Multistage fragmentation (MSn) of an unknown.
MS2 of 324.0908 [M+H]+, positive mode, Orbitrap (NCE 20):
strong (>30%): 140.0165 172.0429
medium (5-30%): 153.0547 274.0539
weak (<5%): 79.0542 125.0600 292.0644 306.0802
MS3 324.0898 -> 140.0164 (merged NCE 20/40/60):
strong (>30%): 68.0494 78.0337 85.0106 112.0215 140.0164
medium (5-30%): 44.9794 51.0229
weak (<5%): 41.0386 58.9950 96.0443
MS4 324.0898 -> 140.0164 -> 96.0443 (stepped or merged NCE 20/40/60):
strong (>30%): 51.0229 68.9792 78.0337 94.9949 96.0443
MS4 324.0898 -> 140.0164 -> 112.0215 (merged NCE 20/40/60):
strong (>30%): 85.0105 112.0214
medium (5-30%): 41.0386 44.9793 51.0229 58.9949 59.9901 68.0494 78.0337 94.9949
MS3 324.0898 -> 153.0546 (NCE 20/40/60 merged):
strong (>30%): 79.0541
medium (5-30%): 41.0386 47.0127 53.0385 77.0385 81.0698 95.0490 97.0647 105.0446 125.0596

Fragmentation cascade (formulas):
C15H18NO5S+ -(C9H12O4)-> C6H6NOS+ -(CS)-> C5H6NO+
C15H18NO5S+ -(C9H12O4)-> C6H6NOS+ -(CO)-> C5H6NS+
C15H18NO5S+ -(C7H9NO2S)-> C8H9O3+
Q: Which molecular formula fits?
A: C15H17NO5S
Q: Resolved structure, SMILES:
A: COC(=O)c1cc(C)sc1NC(=O)C1CC=CCC1C(=O)O
